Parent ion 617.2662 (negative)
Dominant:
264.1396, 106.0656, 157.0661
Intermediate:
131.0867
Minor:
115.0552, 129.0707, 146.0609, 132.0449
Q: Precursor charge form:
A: [2M-H]-
Q: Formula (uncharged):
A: C19H19NO3
Q: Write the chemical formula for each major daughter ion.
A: 264.1396 C18H18NO-, 157.0661 C11H9O-, 131.0867 C10H11-, 106.0656 C7H8N-
Q: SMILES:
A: Cc1ccccc1C1CC1C(=O)Nc1cccc(CC(=O)O)c1
Q: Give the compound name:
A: rac-2-{3-[(1R,2R)-2-(2-methylphenyl)cyclopropaneamido]phenyl}acetic acid
Q: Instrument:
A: Bruker timsTOF Pro 2
Q: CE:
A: 60 eV
Q: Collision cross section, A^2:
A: 257.5
